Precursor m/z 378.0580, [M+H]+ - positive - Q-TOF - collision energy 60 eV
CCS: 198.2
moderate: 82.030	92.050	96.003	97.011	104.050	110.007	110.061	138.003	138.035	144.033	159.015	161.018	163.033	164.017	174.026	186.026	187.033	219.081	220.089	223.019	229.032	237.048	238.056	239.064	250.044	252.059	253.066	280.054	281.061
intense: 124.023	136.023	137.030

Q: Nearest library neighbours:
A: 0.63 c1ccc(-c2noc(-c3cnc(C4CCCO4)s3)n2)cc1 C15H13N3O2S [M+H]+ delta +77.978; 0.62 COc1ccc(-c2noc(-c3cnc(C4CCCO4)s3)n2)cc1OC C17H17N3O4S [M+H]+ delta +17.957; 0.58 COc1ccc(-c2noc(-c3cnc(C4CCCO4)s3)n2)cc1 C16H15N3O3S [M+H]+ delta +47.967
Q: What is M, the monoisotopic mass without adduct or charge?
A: 377.0504
Q: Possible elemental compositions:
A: C16H15N3O4S2 (+0.9 ppm), C11H10F3N7O3S (-2.8 ppm), C10H11F4N3O8 (+6.6 ppm), C10H10F6N5O2P (+8.2 ppm); 155 CHNOPSFCl formulas within 10 ppm
Q: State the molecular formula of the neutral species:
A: C16H15N3O4S2
Q: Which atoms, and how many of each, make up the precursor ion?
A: C16H16N3O4S2+
Q: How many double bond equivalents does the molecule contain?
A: 11
Q: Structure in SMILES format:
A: CS(=O)(=O)c1ccc(-c2noc(-c3cnc(C4CCCO4)s3)n2)cc1
